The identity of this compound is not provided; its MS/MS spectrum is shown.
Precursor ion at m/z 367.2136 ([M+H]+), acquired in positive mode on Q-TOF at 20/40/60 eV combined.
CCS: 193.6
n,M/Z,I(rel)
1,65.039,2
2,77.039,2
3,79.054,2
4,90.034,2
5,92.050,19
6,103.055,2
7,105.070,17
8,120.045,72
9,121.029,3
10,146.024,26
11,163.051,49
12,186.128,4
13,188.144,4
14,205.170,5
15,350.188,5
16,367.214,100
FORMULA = C21H26N4O2
SMILES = NC(=O)Nc1ccc(C(=O)NCC2CCN(CCc3ccccc3)C2)cc1
